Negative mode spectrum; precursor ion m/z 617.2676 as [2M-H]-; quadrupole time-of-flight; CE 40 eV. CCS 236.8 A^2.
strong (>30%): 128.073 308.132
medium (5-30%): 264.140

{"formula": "C16H20FNO4", "precursor_ion": "C32H39F2N2O8-", "fragments": "128.073 C6H10NO2-", "rdbe": "7", "smiles": "COc1ccc(CCC(=O)N2CCCC(C(=O)O)C2)cc1F"}
